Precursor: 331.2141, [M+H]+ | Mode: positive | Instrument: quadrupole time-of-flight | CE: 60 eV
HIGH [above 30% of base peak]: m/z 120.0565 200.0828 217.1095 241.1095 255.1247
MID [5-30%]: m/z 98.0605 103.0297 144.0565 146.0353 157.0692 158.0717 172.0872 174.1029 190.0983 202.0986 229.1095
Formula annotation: C18H26N4O2. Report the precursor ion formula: C18H27N4O2+. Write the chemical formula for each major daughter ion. 255.1247 C14H15N4O+, 241.1095 C13H13N4O+, 229.1095 C12H13N4O+, 217.1095 C11H13N4O+, 200.0828 C11H10N3O+. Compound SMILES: c1cc(-c2nc(C)c(C)c(=O)[nH]2)cnc1NCC(CC)(CC)OC.
